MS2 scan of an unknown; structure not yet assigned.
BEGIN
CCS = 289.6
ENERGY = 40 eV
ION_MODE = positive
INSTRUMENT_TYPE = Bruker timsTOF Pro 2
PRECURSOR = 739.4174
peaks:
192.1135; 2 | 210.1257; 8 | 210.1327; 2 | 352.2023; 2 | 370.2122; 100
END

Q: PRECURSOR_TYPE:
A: [2M+H]+
Q: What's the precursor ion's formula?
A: C42H55N6O6+
Q: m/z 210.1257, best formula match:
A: C10H16N3O2+
Q: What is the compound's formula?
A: C21H27N3O3
Q: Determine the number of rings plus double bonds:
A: 10
Q: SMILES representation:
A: Cc1cc(C)cc(CCC(=O)N2CCC(n3ncc(C(=O)O)c3C)CC2)c1
